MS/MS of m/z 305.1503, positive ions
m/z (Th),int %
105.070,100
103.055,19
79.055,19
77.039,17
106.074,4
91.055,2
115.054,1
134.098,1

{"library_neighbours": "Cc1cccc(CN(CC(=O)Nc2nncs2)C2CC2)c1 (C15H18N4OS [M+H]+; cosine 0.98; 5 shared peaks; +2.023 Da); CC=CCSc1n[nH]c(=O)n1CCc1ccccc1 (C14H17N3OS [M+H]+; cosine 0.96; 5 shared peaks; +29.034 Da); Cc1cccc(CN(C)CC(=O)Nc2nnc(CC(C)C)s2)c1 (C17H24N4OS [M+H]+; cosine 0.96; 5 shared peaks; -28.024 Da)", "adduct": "[M+H]+", "neutral_mass": "304.1423", "candidate_formulas": "C16H20N2O4 (+2.4 ppm), C14H25O5P (-3.1 ppm), C13H24ClF3O2 (+4.4 ppm), C11H21ClN6O2 (+5.2 ppm), C16H20F4O (-6.6 ppm); 29 CHNOPSFCl formulas within 10 ppm", "formula": "C16H20N2O4", "precursor_ion": "C16H21N2O4+", "fragments": "105.070 C8H9+; 103.055 C8H7+; 79.055 C6H7+; 77.039 C6H5+", "rdbe": "8", "groups": "carboxylic acid, amide, lactam, benzene ring", "smiles": "CN(CC(=O)O)C(=O)C1CC(=O)N(CCc2ccccc2)C1", "instrument": "Bruker timsTOF Pro 2", "collision_energy": "60 eV"}
